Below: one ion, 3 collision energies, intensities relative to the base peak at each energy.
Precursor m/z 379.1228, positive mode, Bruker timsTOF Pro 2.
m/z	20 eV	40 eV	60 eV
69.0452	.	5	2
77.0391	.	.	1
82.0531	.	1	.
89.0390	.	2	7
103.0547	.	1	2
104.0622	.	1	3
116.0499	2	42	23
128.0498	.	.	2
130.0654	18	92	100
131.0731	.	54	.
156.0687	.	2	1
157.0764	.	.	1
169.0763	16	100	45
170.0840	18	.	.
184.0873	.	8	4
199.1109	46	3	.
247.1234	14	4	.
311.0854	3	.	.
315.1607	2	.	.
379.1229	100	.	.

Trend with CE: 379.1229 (C20H19N4O2S+) dominant early, 130.0654 (C9H8N+) dominant late.
Adduct: [M+H]+
Fragments: 170.0840 C11H10N2+, 169.0763 C11H9N2+, 131.0731 C9H9N+, 130.0654 C9H8N+, 116.0499 C8H6N+
Formula: C20H18N4O2S
Smiles: c1nccn1C1Cc2ccccc2N(S(=O)(=O)Cc2cccc(C#N)c2)C1
Name: 3-({[3-(1H-imidazol-1-yl)-1,2,3,4-tetrahydroquinolin-1-yl]sulfonyl}methyl)benzonitrile
